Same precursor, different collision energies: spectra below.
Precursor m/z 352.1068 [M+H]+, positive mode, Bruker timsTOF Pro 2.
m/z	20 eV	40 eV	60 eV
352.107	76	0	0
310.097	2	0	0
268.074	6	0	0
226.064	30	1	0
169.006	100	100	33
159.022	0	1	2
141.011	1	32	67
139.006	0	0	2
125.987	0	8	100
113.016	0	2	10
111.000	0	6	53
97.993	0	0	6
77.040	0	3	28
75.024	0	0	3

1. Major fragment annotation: 226.064 C11H13ClNO2+; 169.006 C8H6ClO2+; 141.011 C7H6ClO+; 111.000 C6H4Cl+; 77.040 C6H5+
2. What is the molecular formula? C16H18ClN3O4
3. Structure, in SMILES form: COc1cc(Cl)cc(C(=O)N2CC(C)OC(c3nnc(C)o3)C2)c1
4. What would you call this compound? (2R,6R)-4-(3-chloro-5-methoxybenzoyl)-2-methyl-6-(5-methyl-1,3,4-oxadiazol-2-yl)morpholine
